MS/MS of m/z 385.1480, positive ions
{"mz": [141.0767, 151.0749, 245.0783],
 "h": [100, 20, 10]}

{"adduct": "[M+H]+", "formula": "C17H19F3N4O3", "fragments": "245.0783 C12H12F3O2+; 141.0767 C5H9N4O+", "smiles": "O=C(CCn1ccnn1)NC1(c2cccc(OC(F)(F)F)c2)CCOCC1", "instrument": "Orbitrap ID-X", "collision_energy": "NCE 15%"}
